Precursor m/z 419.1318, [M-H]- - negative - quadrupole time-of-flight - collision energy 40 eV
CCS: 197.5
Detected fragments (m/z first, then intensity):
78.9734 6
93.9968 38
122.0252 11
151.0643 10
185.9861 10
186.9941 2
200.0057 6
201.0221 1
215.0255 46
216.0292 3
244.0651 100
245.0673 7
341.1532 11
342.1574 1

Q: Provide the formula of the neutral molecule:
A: C17H28N2O6S2
Q: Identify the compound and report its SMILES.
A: CCOc1ccc(S(=O)(=O)NC2CCCCC2NS(C)(=O)=O)cc1OCC
